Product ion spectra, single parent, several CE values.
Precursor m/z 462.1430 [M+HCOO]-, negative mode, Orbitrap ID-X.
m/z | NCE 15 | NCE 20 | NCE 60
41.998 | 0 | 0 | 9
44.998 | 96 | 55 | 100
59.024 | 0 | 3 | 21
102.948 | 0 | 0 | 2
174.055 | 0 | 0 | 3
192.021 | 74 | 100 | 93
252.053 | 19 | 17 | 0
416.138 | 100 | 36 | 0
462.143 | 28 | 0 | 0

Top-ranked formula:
C21H24ClN3O4
Best-matching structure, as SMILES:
COc1ccc(CCNC(=O)NC2CC(=O)N(c3ccc(Cl)cc3)C2)cc1OC
